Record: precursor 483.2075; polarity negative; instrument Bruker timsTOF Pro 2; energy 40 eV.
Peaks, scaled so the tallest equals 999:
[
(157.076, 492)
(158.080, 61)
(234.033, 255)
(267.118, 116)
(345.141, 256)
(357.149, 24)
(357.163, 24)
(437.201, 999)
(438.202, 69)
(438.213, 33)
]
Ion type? [M+HCOO]-. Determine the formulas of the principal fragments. 438.213 C24H30N4O2S-, 437.201 C24H29N4O2S-, 234.033 C10H8N3O2S-. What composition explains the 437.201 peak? C24H29N4O2S-. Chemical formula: C24H30N4O2S. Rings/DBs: 12. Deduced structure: CN(C1CCCCC1)S(=O)(=O)c1cccc(NCc2nccn2Cc2ccccc2)c1.
